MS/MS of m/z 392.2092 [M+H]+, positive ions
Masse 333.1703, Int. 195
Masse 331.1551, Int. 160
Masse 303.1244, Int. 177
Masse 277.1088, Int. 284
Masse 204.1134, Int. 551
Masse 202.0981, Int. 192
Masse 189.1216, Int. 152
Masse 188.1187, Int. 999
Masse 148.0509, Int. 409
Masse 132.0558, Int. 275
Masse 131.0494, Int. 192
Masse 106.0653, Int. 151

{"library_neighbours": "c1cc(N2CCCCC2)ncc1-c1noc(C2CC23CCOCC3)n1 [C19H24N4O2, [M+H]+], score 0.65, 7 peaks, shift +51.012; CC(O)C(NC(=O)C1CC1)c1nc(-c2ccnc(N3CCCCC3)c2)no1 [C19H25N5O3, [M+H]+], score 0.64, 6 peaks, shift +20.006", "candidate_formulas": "C11H28ClF2N9O2 (-0.8 ppm), C22H25N5O2 (+2.8 ppm), C17H26ClN9 (+5.0 ppm), C15H32ClF2N3O4 (-7.7 ppm), C15H30FN7S2 (+7.9 ppm); 63 CHNOPSFCl formulas within 10 ppm", "formula": "C22H25N5O2", "smiles": "CC(=O)NC(Cc1nc(-c2ccc(N3CCCCC3)nc2)no1)c1ccccc1", "instrument": "Bruker timsTOF Pro 2", "collision_energy": "60 eV", "ccs": "208.4"}
